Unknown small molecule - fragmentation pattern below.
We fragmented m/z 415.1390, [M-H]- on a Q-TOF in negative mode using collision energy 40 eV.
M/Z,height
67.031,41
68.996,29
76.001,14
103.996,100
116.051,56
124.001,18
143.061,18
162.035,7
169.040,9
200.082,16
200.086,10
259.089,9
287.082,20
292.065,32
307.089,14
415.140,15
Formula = C21H19F3N4O2
Smiles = CN(Cc1ccc(C(=O)NCC(F)(F)F)cc1)C(=O)c1ccccc1-n1cccn1
